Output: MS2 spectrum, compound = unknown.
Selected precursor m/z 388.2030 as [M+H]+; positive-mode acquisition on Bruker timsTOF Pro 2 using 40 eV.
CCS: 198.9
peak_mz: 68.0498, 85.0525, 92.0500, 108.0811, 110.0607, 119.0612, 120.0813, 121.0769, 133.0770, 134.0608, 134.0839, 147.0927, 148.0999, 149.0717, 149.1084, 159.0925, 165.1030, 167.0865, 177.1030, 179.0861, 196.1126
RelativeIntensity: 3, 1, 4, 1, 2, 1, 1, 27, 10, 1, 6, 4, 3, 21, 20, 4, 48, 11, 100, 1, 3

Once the [M+H]+ adduct is accounted for, M = 388.2030 - 1.0073 = 387.1957 Da.
Exam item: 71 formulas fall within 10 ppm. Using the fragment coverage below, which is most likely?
C21H26FN3O3 -0.2 ppm, 100%
C24H25N3O2 +2.7 ppm, 100%
C19H26ClN7 +4.9 ppm, 99%
The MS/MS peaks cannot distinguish C24H25N3O2 from C21H26FN3O3. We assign C24H25N3O2 (+2.7 ppm error, RDBE 14).
Annotated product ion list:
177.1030 C10H13N2O+, loss of C14H13NO
167.0865 C13H11+, loss of C11H15N3O2
165.1030 C9H13N2O+, loss of C15H13NO
149.1084 C9H13N2+, loss of C15H13NO2
149.0717 C8H9N2O+, loss of C16H17NO
134.0839 C8H10N2+, loss of C16H16NO2
133.0770 C8H9N2+, loss of C16H17NO2
121.0769 C7H9N2+, loss of C17H17NO2
92.0500 C6H6N+, loss of C18H20N2O2
The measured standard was 2-{[1,1'-biphenyl]-4-yl}-N-{[2-(morpholin-4-yl)pyridin-3-yl]methyl}acetamide (C24H25N3O2), SMILES O=C(Cc1ccc(-c2ccccc2)cc1)NCc1cccnc1N1CCOCC1.
